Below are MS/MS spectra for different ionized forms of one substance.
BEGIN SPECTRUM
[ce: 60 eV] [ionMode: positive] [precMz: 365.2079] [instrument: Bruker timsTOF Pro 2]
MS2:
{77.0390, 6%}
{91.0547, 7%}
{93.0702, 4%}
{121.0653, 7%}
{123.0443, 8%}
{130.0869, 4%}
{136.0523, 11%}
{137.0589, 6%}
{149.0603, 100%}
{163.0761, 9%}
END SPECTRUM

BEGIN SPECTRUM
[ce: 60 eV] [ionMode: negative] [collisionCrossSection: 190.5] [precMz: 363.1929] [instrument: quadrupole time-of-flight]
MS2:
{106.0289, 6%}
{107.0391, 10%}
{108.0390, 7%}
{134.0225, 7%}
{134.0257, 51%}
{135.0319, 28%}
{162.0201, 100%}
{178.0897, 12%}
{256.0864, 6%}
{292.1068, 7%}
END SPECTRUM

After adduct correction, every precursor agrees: 364.2006 from 365.2079 as [M+H]+; 364.2002 from 363.1929 as [M-H]-.
Formula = C19H28N2O5
Fragments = from the [M+H]+ precursor, 163.0761 C10H11O2+, 149.0603 C9H9O2+, 136.0523 C8H8O2+, 123.0443 C7H7O2+, 91.0547 C7H7+
Smiles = CC(C)C(NC(=O)CN1CC(O)CC1CO)c1ccc2c(c1)OCCO2
